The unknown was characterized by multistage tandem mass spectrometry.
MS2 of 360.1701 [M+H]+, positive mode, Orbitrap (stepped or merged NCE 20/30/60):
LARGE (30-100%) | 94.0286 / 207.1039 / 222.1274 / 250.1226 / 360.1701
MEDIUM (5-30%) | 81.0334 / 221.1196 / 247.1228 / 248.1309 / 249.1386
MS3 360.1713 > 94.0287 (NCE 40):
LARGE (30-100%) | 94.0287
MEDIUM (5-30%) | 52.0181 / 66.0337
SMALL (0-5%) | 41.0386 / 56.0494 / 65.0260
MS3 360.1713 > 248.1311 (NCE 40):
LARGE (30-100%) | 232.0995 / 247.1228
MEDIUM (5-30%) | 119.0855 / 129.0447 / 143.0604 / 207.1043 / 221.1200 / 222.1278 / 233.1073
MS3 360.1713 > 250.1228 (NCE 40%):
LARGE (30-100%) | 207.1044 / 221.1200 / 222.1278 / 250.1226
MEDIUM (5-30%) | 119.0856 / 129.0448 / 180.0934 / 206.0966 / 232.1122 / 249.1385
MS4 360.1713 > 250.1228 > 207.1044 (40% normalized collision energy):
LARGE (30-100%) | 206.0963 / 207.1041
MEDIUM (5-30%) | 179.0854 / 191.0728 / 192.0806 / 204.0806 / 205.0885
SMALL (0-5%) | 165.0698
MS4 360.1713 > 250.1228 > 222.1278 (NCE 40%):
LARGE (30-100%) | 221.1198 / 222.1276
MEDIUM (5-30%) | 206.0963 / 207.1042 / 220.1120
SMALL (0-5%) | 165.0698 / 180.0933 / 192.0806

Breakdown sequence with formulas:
C22H22N3O2+ -(C17H18N2O)-> C5H4NO+
C22H22N3O2+ -(C5H6NO2)-> C17H16N2+
C22H22N3O2+ -(C5H6N2O)-> C17H16NO+ -(C2H3O)-> C15H13N+
C22H22N3O2+ -(C5H6N2O)-> C17H16NO+ -(CO)-> C16H16N+
{"formula": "C22H21N3O2", "smiles": "Cc1cc2c(cc1C)CN(c1cccc(C(=O)NN=Cc3ccco3)c1)C2"}
